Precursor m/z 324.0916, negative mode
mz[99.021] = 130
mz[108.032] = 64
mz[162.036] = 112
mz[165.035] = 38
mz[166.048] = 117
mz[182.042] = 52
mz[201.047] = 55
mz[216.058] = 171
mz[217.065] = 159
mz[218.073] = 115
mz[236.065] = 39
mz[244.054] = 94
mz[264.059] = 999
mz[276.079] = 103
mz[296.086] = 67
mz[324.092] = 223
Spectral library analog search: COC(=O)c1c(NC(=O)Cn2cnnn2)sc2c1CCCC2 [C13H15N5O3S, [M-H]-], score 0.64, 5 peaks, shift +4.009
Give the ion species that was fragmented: [M-H]-
What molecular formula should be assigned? C13H13F2N5O3
Identify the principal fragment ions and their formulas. 182.042 C9H6F2NO-; 166.048 C9H6F2N-; 162.036 C9H5FNO-
Propose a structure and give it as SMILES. O(C)C(=O)C(C)(NC(=O)Cn1cnnn1)c1cc(F)ccc1F
Instrument: Bruker timsTOF Pro 2
CE: 20 eV
CCS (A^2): 168.9
